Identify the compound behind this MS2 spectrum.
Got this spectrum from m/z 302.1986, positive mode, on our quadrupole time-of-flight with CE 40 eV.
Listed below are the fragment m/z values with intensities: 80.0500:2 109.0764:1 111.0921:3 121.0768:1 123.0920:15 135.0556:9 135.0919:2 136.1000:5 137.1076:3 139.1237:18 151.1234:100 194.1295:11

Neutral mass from [M+H]+: 302.1986 - 1.0073 = 301.1913 Da.
10 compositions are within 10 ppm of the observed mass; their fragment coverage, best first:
C16H23N5O +3.5 ppm, 100%
C13H24FN5O2 -0.3 ppm, 95%
C14H28N3O2P -2.0 ppm, 95%
C13H27N5OS -7.7 ppm, 95%
C15H28ClN3O -2.5 ppm, 86%
Best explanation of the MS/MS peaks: C16H23N5O (+3.5 ppm, RDBE 8).
The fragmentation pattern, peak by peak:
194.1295 C10H16N3O+, loss of C6H8N2
151.1234 C9H15N2+, loss of C7H9N3O
139.1237 C8H15N2+, loss of C8H9N3O
136.1000 C8H12N2+, loss of C8H12N3O
135.0556 C7H7N2O+, loss of C9H17N3
123.0920 C7H11N2+, loss of C9H13N3O
Substructures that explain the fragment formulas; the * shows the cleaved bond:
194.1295 *C(=O)NCc1c(CC)nn(C)c1CC
151.1234 *Cc1c(CC)nn(C)c1CC
139.1237 *c1c(CC)nn(C)c1CC
136.1000 *c1c(CC)nn(C)c1CC
This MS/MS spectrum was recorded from CCc1nn(C)c(CC)c1CNC(=O)NCc1ccncc1, which has the formula C16H23N5O.
